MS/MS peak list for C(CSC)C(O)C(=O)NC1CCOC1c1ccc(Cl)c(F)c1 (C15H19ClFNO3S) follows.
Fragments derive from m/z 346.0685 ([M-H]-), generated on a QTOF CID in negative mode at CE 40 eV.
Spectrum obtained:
small (below 5%): [127.993 136.021 304.983]
medium (5-30%): [130.068 157.994 [C7H4ClFO-]]
large (above 30% of base peak): [128.991 [C6H3ClF-] 159.002 [C7H5ClFO-] 199.069]
